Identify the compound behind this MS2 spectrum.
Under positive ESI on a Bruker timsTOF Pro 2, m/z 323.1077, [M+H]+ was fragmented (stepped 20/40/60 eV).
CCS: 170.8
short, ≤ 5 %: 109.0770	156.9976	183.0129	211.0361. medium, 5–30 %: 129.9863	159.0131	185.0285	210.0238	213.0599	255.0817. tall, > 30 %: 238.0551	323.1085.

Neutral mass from [M+H]+: 323.1077 - 1.0073 = 322.1004 Da.
Only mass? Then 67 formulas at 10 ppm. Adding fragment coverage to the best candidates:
C15H16ClFN4O +2.3 ppm, 98%
C13H12F2N6O2 +4.5 ppm, 98%
C15H18N2O4S +5.3 ppm, 98%
Fragment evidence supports C15H16ClFN4O and C13H12F2N6O2 equally; accepted formula C15H16ClFN4O at +2.3 ppm with RDBE 9.
Given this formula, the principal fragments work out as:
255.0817 C11H13ClFN4+, loss of C4H4O
213.0599 C10H11ClFN2+, loss of C5H6N2O
185.0285 C8H7ClFN2+, loss of C7H10N2O
183.0129 C8H5ClFN2+, loss of C7H12N2O
159.0131 C6H5ClFN2+, loss of C9H12N2O
156.9976 C6H3ClFN2+, loss of C9H14N2O
129.9863 C5H2ClFN+, loss of C10H15N3O
Possible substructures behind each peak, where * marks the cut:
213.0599 *C1CCCN(c2ncc(Cl)cc2F)C1
129.9863 *c1ncc(Cl)cc1F
What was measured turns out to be Fc1cc(Cl)cnc1N1CCCC(c2noc(C3CC3)n2)C1, i.e. C15H16ClFN4O.
